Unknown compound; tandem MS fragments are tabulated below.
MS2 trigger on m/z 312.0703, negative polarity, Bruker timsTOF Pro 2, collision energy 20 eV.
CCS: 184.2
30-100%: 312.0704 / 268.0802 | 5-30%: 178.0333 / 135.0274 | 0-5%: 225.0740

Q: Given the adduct [M-H]-, what is the neutral mass? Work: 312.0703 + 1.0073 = 313.0776 Da.
10 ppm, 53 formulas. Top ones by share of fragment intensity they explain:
C8H17FN5O3PS +0.6 ppm, 100%
C17H15NO3S +1.0 ppm, 100%
C14H16FNO4S -2.7 ppm, 97%
C11H16N5O2PS +4.3 ppm, 97%
Parsimony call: C17H15NO3S (+1.0 ppm, RDBE 11) beats C8H17FN5O3PS, which covers the fragments equally but needs more heteroatom kinds.
Annotated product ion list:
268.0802 C16H14NOS-, loss of carbon dioxide (CO2)
178.0333 C9H8NOS-, loss of C8H6O2
135.0274 C8H7S-, loss of C9H7NO3
Substructure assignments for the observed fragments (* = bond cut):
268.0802 *c1ccc(CNC(=O)C2CSc3ccccc32)cc1
178.0333 *NC(=O)C1CSc2ccccc21
135.0274 *C1CSc2ccccc21
Solution: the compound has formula C17H15NO3S and SMILES O=C(O)c1ccc(CNC(=O)C2CSc3ccccc32)cc1.
